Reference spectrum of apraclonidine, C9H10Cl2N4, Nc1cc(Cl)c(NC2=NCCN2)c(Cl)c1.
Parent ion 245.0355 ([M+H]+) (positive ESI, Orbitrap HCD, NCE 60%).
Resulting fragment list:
44.0494;100 <C2H6N+>
71.0602;7 <C3H7N2+>
133.0633;9 <C7H7N3+>
146.0712;12 <C8H8N3+>
147.0790;26 <C8H9N3+>
147.9714;14
154.0164;6
167.0244;11 <C7H6ClN3+>
173.0822;26 <C9H9N4+>
174.0900;92 <C9H10N4+>
174.9824;64 <C6H5Cl2N2+>
175.0979;19 <C9H11N4+>
181.0276;10 <C7H6ClN4+>
199.9777;26 <C7H4Cl2N3+>
209.0588;17 <C9H10ClN4+>
